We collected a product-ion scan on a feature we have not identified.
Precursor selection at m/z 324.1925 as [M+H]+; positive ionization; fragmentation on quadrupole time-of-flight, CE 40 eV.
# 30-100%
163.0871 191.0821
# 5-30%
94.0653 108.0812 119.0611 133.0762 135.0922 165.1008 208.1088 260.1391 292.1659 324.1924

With [M+H]+ as the ion type, we get M = 324.1925 - 1.0073 = 323.1852.
How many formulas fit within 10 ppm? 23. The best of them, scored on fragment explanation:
C17H21N7 -1.9 ppm, 61%
C16H25N3O4 +2.2 ppm, 97%
C14H30NO5P -2.9 ppm, 80%
C14H22FN7O -5.5 ppm, 97%
C15H28F2NO2P +8.2 ppm, 87%
Candidate C16H25N3O4 preferred (+2.2 ppm, RDBE 6); candidates such as C14H22FN7O achieve the same coverage only with more heteroatom kinds.
Sub-formulas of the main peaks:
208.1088 C10H14N3O2+, loss of C6H12O2
191.0821 C10H11N2O2+, loss of C6H15NO2
163.0871 C9H11N2O+, loss of C7H15NO3
135.0922 C8H11N2+, loss of C8H15NO4
133.0762 C8H9N2+, loss of C8H17NO4
Possible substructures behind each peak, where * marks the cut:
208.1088 *NC(=O)c1cncc(N2CCOCC2)c1
191.0821 *C(=O)c1cncc(N2CCOCC2)c1
163.0871 *c1cncc(N2CCOCC2)c1
Best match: N-(1,4-dimethoxybutan-2-yl)-5-(morpholin-4-yl)pyridine-3-carboxamide (C16H25N3O4), SMILES COCCC(COC)NC(=O)c1cncc(N2CCOCC2)c1
